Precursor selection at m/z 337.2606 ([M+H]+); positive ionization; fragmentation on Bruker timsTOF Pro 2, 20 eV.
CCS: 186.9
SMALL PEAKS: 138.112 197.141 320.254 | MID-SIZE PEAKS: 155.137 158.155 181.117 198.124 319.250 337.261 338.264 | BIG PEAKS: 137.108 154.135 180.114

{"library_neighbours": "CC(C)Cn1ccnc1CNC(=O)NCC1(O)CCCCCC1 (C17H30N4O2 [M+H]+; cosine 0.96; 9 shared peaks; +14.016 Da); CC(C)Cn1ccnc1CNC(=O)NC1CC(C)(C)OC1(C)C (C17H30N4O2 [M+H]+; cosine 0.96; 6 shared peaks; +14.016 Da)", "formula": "C18H32N4O2", "neutral_losses": "H2O (water) to 319.250", "smiles": "c1(CNC(=O)NC(C)(CO)C2CCCCC2)nccn1CC(C)C"}
